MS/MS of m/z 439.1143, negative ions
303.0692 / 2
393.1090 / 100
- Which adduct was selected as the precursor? [M+HCOO]-
- MONOISOTOPIC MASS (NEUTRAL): 394.1163
- Which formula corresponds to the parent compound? C19H20F2N2O3S
- What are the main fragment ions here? 393.1090 C19H19F2N2O3S-
- Predicted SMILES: NS(=O)(=O)c1cc(C(=O)N2CCCCC2Cc2ccc(F)cc2)ccc1F
- Instrument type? Orbitrap ID-X
- Collision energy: NCE 15%
